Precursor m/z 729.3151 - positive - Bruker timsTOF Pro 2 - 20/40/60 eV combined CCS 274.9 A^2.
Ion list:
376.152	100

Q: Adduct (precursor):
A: [2M+Na]+
Q: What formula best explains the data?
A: C21H23NO4
Q: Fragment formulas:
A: 376.152 C21H23NNaO4+
